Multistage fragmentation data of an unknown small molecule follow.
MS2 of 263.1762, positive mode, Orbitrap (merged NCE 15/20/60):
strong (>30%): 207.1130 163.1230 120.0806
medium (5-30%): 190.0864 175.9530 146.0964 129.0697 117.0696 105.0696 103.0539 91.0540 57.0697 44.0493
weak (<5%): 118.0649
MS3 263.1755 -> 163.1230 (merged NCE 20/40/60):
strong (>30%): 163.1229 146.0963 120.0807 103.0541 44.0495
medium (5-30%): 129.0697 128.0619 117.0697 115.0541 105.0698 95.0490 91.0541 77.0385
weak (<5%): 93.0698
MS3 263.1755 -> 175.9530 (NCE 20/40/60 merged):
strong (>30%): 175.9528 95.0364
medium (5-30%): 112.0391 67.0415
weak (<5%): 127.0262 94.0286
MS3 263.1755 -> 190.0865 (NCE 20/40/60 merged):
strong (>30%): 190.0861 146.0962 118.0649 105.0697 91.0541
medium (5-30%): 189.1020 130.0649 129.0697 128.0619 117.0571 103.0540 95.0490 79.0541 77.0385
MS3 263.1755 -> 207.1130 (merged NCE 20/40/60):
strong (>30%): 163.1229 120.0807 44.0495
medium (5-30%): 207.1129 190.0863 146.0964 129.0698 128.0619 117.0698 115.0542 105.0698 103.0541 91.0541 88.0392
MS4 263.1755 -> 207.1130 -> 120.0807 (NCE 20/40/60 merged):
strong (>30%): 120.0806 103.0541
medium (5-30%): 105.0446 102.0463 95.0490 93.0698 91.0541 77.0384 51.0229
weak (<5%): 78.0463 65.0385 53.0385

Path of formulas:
C15H23N2O2+ -(C5H8O2)-> C10H15N2+
C15H23N2O2+ -(C4H11N)-> C11H12NO2+
C15H23N2O2+ -(C4H8)-> C11H15N2O2+ -(C3H5NO2)-> C8H10N+
What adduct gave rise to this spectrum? [M+H]+. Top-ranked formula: C15H22N2O2. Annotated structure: CC(C)(C)OC(=O)N1CCNC(c2ccccc2)C1.
